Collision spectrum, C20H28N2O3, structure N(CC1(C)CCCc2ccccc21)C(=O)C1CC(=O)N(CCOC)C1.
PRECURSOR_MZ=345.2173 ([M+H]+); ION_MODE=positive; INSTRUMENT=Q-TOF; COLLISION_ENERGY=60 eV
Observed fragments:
82.0659 20 C5H8N+
88.0768 5 C4H10NO+
91.0551 17 C7H7+
110.0607 46 C6H8NO+
115.0549 26 C9H7+
117.0705 100 C9H9+
129.0706 4 C10H9+
131.0858 4 C10H11+
Collision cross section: 182.3
